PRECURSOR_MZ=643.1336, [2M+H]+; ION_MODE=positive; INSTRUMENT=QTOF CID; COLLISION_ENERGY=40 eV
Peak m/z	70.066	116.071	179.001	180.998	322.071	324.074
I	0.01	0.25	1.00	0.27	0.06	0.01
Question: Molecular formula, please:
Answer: C13H12ClN5O3
Question: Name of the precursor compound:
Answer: (2R)-1-[2-chloro-4-(1H-1,2,3,4-tetrazol-1-yl)benzoyl]pyrrolidine-2-carboxylic acid
Question: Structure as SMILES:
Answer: O=C(c1ccc(-n2cnnn2)cc1Cl)N1CCCC1C(=O)O
